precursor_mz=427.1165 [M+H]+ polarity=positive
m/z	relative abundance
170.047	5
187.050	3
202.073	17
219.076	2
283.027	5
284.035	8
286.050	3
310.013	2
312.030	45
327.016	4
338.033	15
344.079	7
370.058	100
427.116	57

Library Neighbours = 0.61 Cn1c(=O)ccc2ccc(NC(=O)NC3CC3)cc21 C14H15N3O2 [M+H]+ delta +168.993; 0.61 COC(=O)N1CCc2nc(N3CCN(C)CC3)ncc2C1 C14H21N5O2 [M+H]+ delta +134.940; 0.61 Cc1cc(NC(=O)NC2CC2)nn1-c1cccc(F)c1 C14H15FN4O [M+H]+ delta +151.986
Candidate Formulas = C23H10N10 (+0.5 ppm), C21H19ClN4O4 (-0.6 ppm), C24H17F3O4 (+3.1 ppm); 135 CHNOPSFCl formulas within 5 ppm
Formula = C21H19ClN4O4
Smiles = COc1cc2nccc(Oc3ccc(NC(=O)NC4CC4)c(Cl)c3)c2cc1C(N)=O
Name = Lenvatinib
Instrument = Orbitrap ID-X
Collision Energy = stepped or merged NCE 20/45/60
